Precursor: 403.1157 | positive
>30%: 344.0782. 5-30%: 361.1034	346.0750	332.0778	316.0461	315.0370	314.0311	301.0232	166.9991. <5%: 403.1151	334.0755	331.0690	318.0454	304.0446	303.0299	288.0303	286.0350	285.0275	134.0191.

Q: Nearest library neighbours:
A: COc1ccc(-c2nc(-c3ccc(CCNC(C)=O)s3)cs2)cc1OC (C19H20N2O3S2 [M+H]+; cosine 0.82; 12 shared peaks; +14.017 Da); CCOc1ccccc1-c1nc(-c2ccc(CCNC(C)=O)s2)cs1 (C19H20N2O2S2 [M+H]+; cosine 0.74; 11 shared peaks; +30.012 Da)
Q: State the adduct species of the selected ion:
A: [M+H]+
Q: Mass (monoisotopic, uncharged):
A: 402.1072
Q: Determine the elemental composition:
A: C20H22N2O3S2
Q: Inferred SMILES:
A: CCOc1ccc(-c2nc(-c3ccc(CCNC(C)=O)s3)cs2)cc1OC
Q: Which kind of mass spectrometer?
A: Bruker timsTOF Pro 2
Q: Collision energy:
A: 40 eV
Q: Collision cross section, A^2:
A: 195.5
